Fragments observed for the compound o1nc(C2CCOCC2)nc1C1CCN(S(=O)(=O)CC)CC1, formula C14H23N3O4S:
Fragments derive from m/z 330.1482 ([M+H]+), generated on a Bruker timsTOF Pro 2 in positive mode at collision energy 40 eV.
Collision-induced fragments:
80.050|0.068
82.066|0.370
83.050|0.173
84.081|1.000
92.050|0.042
99.056|0.111
109.077|0.104
110.061|0.483
112.113|0.094
122.028|0.401
127.087|0.861
176.074|0.231
